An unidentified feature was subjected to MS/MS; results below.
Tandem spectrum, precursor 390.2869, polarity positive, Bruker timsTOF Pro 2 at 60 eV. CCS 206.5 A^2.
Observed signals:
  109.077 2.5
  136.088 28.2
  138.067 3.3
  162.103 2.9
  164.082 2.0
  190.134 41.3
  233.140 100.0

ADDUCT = [M+H]+
FORMULA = C21H35N5O2
SMILES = CCCOC1CCCN(C(=O)NC2CCN(c3cc(C)nc(C)n3)CC2)CC1
